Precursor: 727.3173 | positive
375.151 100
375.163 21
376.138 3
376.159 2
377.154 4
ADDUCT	[2M+Na]+
FORMULA	C18H20N6O2
RDBE	12
INSTRUMENT	Bruker timsTOF Pro 2
COLLISION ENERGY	20/40 eV combined
